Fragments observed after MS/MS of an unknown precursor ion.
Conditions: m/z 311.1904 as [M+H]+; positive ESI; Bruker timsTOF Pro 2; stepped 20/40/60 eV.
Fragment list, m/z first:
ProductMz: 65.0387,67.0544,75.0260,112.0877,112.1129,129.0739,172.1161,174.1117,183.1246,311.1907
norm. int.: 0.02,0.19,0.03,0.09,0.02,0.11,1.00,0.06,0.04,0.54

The [M+H]+ assignment implies a neutral mass of 311.1904 - 1.0073 = 310.1831 Da.
20 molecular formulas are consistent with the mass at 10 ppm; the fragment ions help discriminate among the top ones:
C15H26N4OS +1.3 ppm, 96%
C12H27FN4O2S -2.4 ppm, 96%
C13H31N2O2PS -4.1 ppm, 87%
Rather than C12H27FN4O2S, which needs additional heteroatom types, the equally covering C15H26N4OS is selected (+1.3 ppm, RDBE 5).
Interpreting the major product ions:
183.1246 C8H15N4O+, loss of C7H12S
172.1161 C9H18NS+, loss of C6H9N3O
129.0739 C7H13S+, loss of C8H14N4O
112.0877 C5H10N3+, loss of C10H17NOS
67.0544 C5H7+, loss of C10H20N4OS
Annotation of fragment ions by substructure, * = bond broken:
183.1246 *N(C)CC(=O)Nc1cc(C)nn1C
172.1161 *CN(C)C1CCC(SCC)C1
129.0739 *C1CCC(SCC)C1
112.0877 *Nc1cc(C)nn1C
In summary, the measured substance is CCSC1CCC(N(C)CC(=O)Nc2cc(C)nn2C)C1, of composition C15H26N4OS.
